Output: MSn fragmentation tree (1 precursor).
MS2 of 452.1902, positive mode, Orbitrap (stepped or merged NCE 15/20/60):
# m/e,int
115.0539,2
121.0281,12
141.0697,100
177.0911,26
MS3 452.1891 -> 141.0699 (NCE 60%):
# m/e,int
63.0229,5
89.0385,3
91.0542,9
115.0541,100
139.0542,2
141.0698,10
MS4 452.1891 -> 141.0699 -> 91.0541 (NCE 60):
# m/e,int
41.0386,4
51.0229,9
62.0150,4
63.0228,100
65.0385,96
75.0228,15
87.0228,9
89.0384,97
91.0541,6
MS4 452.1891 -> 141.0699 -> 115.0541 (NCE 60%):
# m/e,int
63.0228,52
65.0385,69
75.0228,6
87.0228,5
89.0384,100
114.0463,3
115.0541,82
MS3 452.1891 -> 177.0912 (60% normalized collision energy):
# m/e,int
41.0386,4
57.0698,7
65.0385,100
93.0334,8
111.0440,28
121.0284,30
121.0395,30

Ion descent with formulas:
C26H30NO4S+ -(C15H21NO4S)-> C11H9+ -(C4H2)-> C7H7+
C26H30NO4S+ -(C15H21NO4S)-> C11H9+ -(C2H2)-> C9H7+
C26H30NO4S+ -(C15H17NO2S)-> C11H13O2+
- The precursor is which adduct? [M+H]+
- Which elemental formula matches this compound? C26H29NO4S
- Canonical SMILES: CC(C)COc1ccc(C(=O)N(Cc2cccc3ccccc23)C2CCS(=O)(=O)C2)cc1
